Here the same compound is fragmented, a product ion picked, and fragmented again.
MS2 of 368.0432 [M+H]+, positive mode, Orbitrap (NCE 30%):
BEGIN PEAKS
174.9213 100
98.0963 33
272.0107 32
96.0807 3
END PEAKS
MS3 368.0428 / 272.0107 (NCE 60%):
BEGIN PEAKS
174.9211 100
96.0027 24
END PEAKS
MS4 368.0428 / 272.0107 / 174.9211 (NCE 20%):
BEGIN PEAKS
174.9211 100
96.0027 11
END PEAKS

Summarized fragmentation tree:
C15H19BrN3OS+, minus C4H4N2O gives C11H15BrNS+, minus C6H11N gives C5H4BrS+
FORMULA: C15H18BrN3OS
SMILES: Brc1ccc(CN2CCCC(COc3ncccn3)C2)s1
